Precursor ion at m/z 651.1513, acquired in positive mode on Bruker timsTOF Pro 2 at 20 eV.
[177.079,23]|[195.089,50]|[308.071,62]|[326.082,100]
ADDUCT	[2M+H]+
NEUTRAL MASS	325.0732
FORMULA	C13H15N3O5S
